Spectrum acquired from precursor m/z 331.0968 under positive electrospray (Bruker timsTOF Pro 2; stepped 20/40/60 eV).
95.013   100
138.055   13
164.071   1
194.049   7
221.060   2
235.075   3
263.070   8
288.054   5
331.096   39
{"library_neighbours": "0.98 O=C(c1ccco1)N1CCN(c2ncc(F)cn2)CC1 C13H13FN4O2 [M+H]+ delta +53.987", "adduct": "[M+H]+", "formula": "C16H15ClN4O2", "fragments": "263.070 C12H12ClN4O+, 138.055 C7H8NO2+, 95.013 C5H3O2+", "smiles": "Cc1c(Cl)cnc(N2CCN(C(=O)c3ccco3)CC2)c1C#N"}
